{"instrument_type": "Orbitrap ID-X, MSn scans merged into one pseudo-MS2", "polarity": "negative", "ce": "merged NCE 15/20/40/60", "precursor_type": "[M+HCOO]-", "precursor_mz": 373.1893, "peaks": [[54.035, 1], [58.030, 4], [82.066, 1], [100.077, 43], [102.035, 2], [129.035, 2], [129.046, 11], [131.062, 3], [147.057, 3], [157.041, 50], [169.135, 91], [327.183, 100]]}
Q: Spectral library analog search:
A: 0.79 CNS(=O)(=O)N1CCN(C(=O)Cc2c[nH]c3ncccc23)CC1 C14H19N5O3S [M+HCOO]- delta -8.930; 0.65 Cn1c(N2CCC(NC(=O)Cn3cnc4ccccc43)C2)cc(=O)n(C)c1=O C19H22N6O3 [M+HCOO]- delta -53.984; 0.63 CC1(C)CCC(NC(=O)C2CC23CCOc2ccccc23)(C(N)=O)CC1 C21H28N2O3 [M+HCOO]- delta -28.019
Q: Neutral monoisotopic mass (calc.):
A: 328.1899
Q: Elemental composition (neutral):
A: C18H24N4O2
Q: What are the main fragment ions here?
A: 327.183 C18H23N4O2-; 169.135 C9H17N2O-; 157.041 C9H5N2O-; 147.057 C8H7N2O-; 129.046 C8H5N2-; 100.077 C5H10NO-; 58.030 C2H4NO-
Q: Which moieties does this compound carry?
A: amide, benzene ring, piperidine, pyrazole
Q: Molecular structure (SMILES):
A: CCCNC(=O)C1CCCN(C(=O)Cc2ccc3cn[nH]c3c2)C1
